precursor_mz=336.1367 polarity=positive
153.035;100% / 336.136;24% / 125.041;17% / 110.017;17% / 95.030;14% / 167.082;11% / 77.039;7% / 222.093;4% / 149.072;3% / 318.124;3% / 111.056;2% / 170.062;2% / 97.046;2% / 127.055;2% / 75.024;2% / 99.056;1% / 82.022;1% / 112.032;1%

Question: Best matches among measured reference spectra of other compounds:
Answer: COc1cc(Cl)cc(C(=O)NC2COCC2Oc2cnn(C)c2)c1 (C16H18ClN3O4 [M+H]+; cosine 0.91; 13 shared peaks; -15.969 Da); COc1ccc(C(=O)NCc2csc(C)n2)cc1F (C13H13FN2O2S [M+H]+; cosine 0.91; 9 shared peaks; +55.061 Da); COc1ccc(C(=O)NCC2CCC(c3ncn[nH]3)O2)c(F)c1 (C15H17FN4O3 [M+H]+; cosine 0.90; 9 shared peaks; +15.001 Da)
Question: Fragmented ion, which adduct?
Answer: [M+H]+
Question: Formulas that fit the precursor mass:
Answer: C9H15F6N7 (+0.3 ppm), C16H18FN3O4 (+3.8 ppm), C15H26ClNO3S (-8.3 ppm), C13H20ClF2N5O (-9.0 ppm), C7H17F4N9S (+9.1 ppm); 58 CHNOPSFCl formulas within 10 ppm
Question: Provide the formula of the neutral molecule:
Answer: C16H18FN3O4
Question: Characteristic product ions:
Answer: 77.039 = phenyl
Question: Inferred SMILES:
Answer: N(C(=O)c1cccc(OC)c1F)C1COCC1Oc1cnn(C)c1
Question: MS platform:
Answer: Bruker timsTOF Pro 2
Question: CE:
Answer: stepped 20/40/60 eV
